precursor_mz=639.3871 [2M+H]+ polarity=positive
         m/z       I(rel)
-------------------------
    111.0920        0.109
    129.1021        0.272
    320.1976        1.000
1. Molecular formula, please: C17H25N3O3
2. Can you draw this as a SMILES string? Cc1cccc(OCC(C)NC(=O)NC2C(=O)NCCC2C)c1
3. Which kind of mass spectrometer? Bruker timsTOF Pro 2
4. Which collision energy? 20/40/60 eV combined
5. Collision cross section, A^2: 240.5
